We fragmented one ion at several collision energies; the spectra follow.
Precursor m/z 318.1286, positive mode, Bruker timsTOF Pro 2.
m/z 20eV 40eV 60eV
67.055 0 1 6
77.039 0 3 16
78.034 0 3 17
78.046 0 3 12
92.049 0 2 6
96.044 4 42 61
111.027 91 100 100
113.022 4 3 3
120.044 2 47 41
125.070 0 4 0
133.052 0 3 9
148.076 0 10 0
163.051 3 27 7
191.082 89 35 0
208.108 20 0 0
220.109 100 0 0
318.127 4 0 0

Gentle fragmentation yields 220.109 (C11H14N3O2+) as the main ion, while stronger fragmentation makes 111.027 (C6H7S+) the main ion.
1. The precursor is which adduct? [M+H]+
2. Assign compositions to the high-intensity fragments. 220.109 C11H14N3O2+; 208.108 C10H14N3O2+; 191.082 C10H11N2O2+; 163.051 C8H7N2O2+; 148.076 C9H10NO+; 120.044 C7H6NO+; 111.027 C6H7S+; 96.044 C5H6NO+
3. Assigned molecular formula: C16H19N3O2S
4. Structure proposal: Cc1ccc(CNC(=O)N2CCC(Oc3cccnc3)C2)s1
